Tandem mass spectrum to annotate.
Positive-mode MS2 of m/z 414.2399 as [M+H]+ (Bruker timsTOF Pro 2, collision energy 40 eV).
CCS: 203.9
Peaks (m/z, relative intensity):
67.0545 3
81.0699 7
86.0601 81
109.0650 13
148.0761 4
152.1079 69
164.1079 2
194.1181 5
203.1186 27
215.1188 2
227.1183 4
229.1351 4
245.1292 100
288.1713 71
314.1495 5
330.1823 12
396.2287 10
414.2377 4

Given [M+H]+, one obtains M = 414.2399 - 1.0073 = 413.2326 Da.
Mass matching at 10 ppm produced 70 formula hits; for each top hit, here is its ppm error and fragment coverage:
C21H36NO5P -1.2 ppm, 100%
C22H36ClNO4 -1.6 ppm, 100%
C23H31N3O4 +2.8 ppm, 100%
C21H28FN7O -3.2 ppm, 99%
C17H32N7O3P +5.3 ppm, 99%
Fragment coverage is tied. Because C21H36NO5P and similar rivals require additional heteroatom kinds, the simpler C23H31N3O4 is chosen (+2.8 ppm; RDBE 10).
Assigned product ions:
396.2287 C23H30N3O3+, loss of water (H2O)
330.1823 C18H24N3O3+, loss of C5H8O
288.1713 C16H22N3O2+, loss of C7H10O2
245.1292 C14H17N2O2+, loss of C9H15NO2
203.1186 C12H15N2O+, loss of C11H17NO3
152.1079 C9H14NO+, loss of C14H18N2O3
109.0650 C7H9O+, loss of C16H23N3O3
86.0601 C4H8NO+, loss of C19H24N2O3
81.0699 C6H9+, loss of C17H23N3O4
Substructures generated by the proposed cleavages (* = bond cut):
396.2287 *C1(CC(=O)N2CCOCC2c2c(C)nn(-c3cccc(OC)c3)c2C)CCCC1
330.1823 *CC(=O)N1CCOCC1c1c(C)nn(-c2cccc(OC)c2)c1C
288.1713 *N1CCOCC1c1c(C)nn(-c2cccc(OC)c2)c1C
245.1292 *OCC(*)c1c(C)nn(-c2cccc(OC)c2)c1C
Formula C23H31N3O4 - structure COc1cccc(-n2nc(C)c(C3COCCN3C(=O)CC3(O)CCCC3)c2C)c1.
